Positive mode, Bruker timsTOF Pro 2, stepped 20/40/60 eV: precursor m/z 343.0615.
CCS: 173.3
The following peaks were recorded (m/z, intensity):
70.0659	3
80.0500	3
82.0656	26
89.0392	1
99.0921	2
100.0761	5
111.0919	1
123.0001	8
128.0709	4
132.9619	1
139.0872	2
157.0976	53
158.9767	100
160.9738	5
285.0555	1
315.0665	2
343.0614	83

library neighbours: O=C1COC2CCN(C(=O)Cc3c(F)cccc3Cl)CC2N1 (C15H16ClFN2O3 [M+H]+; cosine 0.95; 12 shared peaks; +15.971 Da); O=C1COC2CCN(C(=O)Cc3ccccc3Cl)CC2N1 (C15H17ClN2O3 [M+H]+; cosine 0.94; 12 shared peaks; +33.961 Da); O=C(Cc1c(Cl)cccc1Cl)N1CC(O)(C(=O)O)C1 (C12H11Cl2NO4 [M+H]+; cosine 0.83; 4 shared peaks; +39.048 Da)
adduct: [M+H]+
neutral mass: 342.0538
formula: C15H16Cl2N2O3
fragments: 158.9767 C7H5Cl2+; 157.0976 C7H13N2O2+; 123.0001 C7H4Cl+; 100.0761 C5H10NO+; 82.0656 C5H8N+
smiles: O=C1COC2CCN(C(=O)Cc3ccc(Cl)c(Cl)c3)CC2N1
